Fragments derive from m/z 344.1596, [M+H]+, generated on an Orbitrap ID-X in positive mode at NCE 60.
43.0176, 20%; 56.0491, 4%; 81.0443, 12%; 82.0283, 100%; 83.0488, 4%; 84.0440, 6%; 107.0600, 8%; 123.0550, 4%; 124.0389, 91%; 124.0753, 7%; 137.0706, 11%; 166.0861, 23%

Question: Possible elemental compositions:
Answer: C18H21N3O4 (-2.6 ppm), C17H24F2NO2P (+3.1 ppm), C11H21N9O2S (-4.6 ppm); 24 CHNOPSFCl formulas within 5 ppm
Question: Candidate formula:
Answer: C18H21N3O4
Question: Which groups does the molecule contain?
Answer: amide; pyridine
Question: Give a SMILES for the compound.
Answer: Cc1noc(C)c1C(=O)N1CC(Oc2cc(C)n(C3CC3)c(=O)c2)C1
